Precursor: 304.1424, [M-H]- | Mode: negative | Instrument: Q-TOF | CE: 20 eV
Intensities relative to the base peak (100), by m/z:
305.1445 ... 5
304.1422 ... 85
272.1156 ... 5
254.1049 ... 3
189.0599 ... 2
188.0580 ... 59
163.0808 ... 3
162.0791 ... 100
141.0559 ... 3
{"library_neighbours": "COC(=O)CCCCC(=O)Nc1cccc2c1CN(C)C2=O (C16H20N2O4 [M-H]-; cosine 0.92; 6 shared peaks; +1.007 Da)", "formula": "C14H19N5O3", "smiles": "COC(=O)CCCCC(=O)Nc1cc(-c2nccn2C)n[nH]1"}
